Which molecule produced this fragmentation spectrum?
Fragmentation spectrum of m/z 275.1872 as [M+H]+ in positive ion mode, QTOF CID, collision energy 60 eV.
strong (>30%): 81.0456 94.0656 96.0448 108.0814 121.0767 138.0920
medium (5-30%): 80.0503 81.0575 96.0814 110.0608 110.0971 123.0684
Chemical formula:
C15H22N4O
Which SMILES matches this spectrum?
Cc1nc(C(C)C)oc1CN1CCCC1c1ccn[nH]1
